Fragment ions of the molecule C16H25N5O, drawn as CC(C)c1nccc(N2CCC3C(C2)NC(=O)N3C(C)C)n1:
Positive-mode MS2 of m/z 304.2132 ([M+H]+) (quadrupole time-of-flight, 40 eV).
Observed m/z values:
121.0762 35 C7H9N2+
138.1029 45 C7H12N3+
150.1034 161 C8H12N3+
190.1345 54 C11H16N3+
202.1348 464 C12H16N3+
245.1404 414 C13H17N4O+
262.1667 999 C13H20N5O+
304.2141 659 C16H26N5O+
CCS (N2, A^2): 171.1
